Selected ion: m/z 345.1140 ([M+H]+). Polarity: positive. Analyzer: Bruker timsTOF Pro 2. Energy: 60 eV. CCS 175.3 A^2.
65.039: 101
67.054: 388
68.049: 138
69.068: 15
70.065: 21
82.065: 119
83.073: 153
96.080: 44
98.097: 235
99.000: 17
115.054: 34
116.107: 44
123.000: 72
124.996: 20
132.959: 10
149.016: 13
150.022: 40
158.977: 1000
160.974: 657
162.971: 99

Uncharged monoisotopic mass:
344.1058
Which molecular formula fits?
C16H22Cl2N2O2
Peak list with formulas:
158.977 C7H5Cl2+, 123.000 C7H4Cl+, 98.097 C6H12N+, 83.073 C5H9N+, 82.065 C5H8N+, 68.049 C4H6N+, 67.054 C5H7+, 65.039 C5H5+
Putative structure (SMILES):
CN(CC1CC(O)C1)C(=O)NCCCc1ccc(Cl)cc1Cl
Library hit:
1-[3-(2,4-dichlorophenyl)propyl]-3-[(3-hydroxycyclobutyl)methyl]-3-methylurea
